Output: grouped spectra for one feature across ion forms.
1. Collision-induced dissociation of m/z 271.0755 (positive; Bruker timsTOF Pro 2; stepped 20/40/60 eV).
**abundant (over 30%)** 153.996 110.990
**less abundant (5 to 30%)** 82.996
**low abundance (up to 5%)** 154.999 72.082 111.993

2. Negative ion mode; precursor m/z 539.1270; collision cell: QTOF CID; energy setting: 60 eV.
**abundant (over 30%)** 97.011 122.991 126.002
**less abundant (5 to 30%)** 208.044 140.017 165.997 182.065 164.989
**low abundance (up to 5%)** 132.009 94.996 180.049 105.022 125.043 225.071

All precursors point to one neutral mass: 270.0682 from 271.0755 as [M+H]+, 270.0671 from 539.1270 as [2M-H]-.
formula	C11H14N2O4S
fragments	from the [2M-H]- precursor, 208.044 C10H10NO2S-, 140.017 C6H6NOS-, 126.002 C5H4NOS-, 122.991 C6H3OS-, 97.011 C5H5S-
smiles	CCCN(CC(=O)O)C(=O)c1ccc(C(N)=O)s1
